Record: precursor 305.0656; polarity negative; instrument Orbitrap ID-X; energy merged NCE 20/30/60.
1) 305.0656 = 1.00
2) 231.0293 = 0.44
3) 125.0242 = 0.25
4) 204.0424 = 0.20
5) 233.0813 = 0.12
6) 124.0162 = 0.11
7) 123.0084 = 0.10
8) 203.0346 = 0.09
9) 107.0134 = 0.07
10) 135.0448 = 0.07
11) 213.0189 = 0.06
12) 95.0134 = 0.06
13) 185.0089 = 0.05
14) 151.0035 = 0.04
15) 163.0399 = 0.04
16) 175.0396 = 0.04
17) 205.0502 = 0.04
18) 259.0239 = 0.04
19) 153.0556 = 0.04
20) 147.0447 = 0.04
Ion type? [M-H]-. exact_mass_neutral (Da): 306.0740. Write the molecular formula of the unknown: C15H14O7. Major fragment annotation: 231.0293 C12H7O5-, 204.0424 C11H8O4-, 125.0242 C6H5O3-. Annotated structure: O=C(OCC)c1ccc(CC(=O)c2ccc(O)c(O)c2O)o1.
